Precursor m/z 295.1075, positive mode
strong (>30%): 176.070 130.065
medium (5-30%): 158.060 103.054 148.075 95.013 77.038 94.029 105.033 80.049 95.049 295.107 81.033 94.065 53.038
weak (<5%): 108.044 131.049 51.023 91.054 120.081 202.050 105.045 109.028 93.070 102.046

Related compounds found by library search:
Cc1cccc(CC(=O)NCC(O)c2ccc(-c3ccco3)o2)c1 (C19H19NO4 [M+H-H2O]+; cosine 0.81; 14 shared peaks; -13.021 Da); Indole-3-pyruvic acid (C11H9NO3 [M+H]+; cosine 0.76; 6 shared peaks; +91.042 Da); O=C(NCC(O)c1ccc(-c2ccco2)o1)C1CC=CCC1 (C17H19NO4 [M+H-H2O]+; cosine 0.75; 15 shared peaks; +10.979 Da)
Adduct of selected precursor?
[M+H-H2O]+
Formulas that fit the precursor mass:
C17H16N2O4 (-0.7 ppm), C12H16F4N2O3 (+3.5 ppm), C18H12N6 (-5.0 ppm); 27 CHNOPSFCl formulas within 5 ppm
State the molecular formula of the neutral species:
C17H16N2O4
Determine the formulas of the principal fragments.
176.070 C10H10NO2+, 158.060 C10H8NO+, 148.075 C9H10NO+, 130.065 C9H8N+, 103.054 C8H7+, 95.013 C5H3O2+, 94.029 C5H4NO+, 77.038 C6H5+
Fingerprint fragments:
77.038 = phenyl
Structure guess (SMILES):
O=C(NCC(O)c1ccc(-c2ccco2)o1)Nc1ccccc1
Which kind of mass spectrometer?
Orbitrap ID-X, MSn scans merged into one pseudo-MS2
Which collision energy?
NCE 15/20/40/60 merged
